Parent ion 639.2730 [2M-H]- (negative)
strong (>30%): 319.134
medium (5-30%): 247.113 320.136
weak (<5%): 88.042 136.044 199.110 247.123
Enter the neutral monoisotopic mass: 320.1406. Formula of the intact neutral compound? C13H24N2O5S. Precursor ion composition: C26H47N4O10S2-. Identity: 3-{[1-(butane-1-sulfonyl)piperidin-4-yl]formamido}propanoic acid. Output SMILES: CCCCS(=O)(=O)N1CCC(C(=O)NCCC(=O)O)CC1. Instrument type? Bruker timsTOF Pro 2. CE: 40 eV. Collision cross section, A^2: 242.7.
